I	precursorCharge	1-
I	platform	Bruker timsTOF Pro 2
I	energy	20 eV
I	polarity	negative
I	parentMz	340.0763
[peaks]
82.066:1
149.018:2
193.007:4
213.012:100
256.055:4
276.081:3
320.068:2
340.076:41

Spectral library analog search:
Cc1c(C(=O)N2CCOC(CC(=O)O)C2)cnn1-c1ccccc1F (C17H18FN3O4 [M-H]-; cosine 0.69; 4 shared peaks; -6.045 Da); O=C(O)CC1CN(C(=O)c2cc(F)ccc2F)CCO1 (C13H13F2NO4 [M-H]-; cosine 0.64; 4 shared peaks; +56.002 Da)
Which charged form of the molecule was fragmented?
[M-H]-
Best-fit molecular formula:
C16H17ClFNO4
Ion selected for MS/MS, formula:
C16H16ClFNO4-
Double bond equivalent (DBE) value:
8
Q: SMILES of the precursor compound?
O=C(O)CC1CN(C(=O)C2CC2c2c(F)cccc2Cl)CCO1
